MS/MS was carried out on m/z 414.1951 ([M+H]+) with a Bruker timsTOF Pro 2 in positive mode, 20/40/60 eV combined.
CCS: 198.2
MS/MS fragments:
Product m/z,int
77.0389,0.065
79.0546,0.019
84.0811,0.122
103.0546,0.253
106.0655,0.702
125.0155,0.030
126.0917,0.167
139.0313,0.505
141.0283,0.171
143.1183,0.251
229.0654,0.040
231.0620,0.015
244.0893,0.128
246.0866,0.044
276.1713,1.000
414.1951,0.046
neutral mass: 413.1870
precursor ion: C23H29ClN3O2+
fragments: 276.1713 C15H22N3O2+, 244.0893 C15H15ClN+, 143.1183 C7H15N2O+, 139.0313 C8H8Cl+, 126.0917 C7H12NO+, 106.0655 C7H8N+, 103.0546 C8H7+, 84.0811 C5H10N+
diagnostic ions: 125.0155 = chlorobenzyl; 84.0811 = tetrahydropyridinium (piperidine type); 77.0389 = phenyl
formula: C23H28ClN3O2
smiles: CC(=O)N1CCC(NC(=O)CN(c2ccccc2)C(C)c2ccc(Cl)cc2)CC1
